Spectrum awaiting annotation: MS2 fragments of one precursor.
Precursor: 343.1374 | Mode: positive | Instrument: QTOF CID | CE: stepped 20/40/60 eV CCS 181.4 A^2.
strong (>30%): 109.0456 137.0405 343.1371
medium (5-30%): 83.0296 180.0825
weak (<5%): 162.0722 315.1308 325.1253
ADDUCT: [M+H]+
PRECURSOR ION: C18H17F2N4O+
NEUTRAL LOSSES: H2O (water) to 325.1253
FORMULA: C18H16F2N4O
SMILES: Fc1cc(C(=O)Nc2nnn(Cc3ccccc3F)c2C)ccc1C
